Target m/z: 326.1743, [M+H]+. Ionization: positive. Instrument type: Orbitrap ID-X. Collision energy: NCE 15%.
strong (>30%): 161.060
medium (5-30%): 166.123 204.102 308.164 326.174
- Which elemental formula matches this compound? C20H23NO3
- Please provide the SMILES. Cc1cccc(C)c1OCCNC(=O)CCC(=O)c1ccccc1
